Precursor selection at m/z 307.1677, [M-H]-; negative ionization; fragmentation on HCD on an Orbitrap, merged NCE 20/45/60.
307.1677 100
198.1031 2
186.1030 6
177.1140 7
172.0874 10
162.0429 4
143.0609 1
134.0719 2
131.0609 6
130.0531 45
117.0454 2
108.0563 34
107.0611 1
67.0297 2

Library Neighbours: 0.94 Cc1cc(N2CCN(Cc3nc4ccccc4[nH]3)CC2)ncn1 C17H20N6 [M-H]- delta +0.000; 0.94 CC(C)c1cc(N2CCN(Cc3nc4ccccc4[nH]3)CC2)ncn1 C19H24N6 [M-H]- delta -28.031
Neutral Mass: 308.1749
Formula: C17H20N6
Fragments: 172.0874 C10H10N3-, 130.0531 C8H6N2-, 108.0563 C5H6N3-
Groups: tertiary amine; benzene ring; piperazine; imidazole; pyrimidine
Smiles: Cc1nccc(N2CCN(Cc3nc4ccccc4[nH]3)CC2)n1
